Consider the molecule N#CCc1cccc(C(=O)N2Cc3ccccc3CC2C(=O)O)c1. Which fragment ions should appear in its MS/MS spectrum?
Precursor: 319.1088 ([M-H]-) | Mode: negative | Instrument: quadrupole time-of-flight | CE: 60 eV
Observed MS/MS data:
MZ <- c(246.0956, 230.0941, 158.0613, 157.0532, 156.0442, 144.0453, 141.0467, 130.0649, 128.0494, 116.0497, 115.0572, 115.0418, 103.0551, 102.0345, 77.0419)
I <- c(20, 22, 84, 41, 158, 179, 158, 44, 126, 999, 71, 171, 40, 24, 50)
annotation <- c(NA, NA, "C10H8NO-", "C10H7NO-", "C10H6NO-", "C9H6NO-", "C9H5N2-", "C9H8N-", "C9H6N-", "C8H6N-", "C9H7-", NA, "C8H7-", "C7H4N-", NA)
CCS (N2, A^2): 179.5
